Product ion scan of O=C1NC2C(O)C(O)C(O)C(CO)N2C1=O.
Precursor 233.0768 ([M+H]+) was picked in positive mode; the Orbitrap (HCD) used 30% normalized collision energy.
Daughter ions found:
84.0442 87 C4H6NO+
113.0343 43 C4H5N2O2+
144.0655 62 C6H10NO3+
197.0558 57 C8H9N2O4+
215.0666 100 C8H11N2O5+
233.0774 61 C8H13N2O6+
